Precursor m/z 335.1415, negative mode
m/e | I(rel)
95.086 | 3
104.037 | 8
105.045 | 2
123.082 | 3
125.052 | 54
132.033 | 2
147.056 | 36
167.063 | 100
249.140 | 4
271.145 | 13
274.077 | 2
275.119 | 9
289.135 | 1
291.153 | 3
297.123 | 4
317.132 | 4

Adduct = [M-H]-
Candidate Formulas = C17H21FN2O4 (+0.7 ppm), C14H22F2N2O5 (-2.7 ppm), C20H20F4 (-4.0 ppm), C8H20F4N8S (+5.9 ppm), C16H24F3O2P (+6.5 ppm); 50 CHNOPSFCl formulas within 10 ppm
Formula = C17H21FN2O4
Precursor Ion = C17H20FN2O4-
Fragments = 167.063 C8H8FN2O-, 147.056 C8H7N2O-, 125.052 C6H6FN2-
Smiles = CC(=O)Nc1cc(NC(=O)CC2(C(=O)O)CCCCC2)ccc1F
Instrument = Bruker timsTOF Pro 2
Collision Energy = 40 eV
Ccs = 181.7
